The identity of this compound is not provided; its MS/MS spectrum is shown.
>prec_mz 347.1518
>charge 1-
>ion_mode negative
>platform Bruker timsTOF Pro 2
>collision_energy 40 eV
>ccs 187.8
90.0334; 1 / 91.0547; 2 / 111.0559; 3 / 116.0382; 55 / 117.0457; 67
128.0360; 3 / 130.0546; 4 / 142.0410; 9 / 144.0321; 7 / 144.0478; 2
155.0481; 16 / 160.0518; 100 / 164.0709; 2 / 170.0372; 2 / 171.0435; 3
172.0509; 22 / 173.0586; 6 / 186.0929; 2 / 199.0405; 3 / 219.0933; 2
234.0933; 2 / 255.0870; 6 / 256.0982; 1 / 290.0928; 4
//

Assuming [M-H]-, what neutral mass results? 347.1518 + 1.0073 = 348.1591 Da.
Exam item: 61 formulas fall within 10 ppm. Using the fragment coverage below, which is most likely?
C13H20N10S -0.7 ppm, 99%
C20H20N4O2 +1.3 ppm, 98%
C17H21FN4O3 -2.0 ppm, 99%
C13H17FN10O +5.7 ppm, 99%
No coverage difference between C20H20N4O2 and C13H20N10S was observed; formula = C20H20N4O2 (+1.3 ppm, RDBE 13).
Peak-by-peak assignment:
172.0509 C9H6N3O-, loss of C11H13NO
160.0518 C8H6N3O-, loss of C12H13NO
155.0481 C11H7O-, loss of C9H12N4O
117.0457 C7H5N2-, loss of C13H14N2O2
116.0382 C7H4N2-, loss of C13H15N2O2
The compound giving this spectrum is N-cyclopropyl-2-[(1H-indazol-4-yl)formamido]-3-phenylpropanamide, C20H20N4O2, SMILES O=C(NC(Cc1ccccc1)C(=O)NC1CC1)c1cccc2[nH]ncc12.
